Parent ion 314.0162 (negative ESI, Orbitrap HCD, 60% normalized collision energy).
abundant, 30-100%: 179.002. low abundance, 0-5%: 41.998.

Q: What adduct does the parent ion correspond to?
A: [M-H]-
Q: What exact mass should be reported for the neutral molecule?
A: 315.0233
Q: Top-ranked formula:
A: C15H10ClN3OS
Q: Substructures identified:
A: amide, benzene ring, aryl chloride
Q: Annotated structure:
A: O=C(Nc1nc(-c2ccccc2)ns1)c1ccccc1Cl
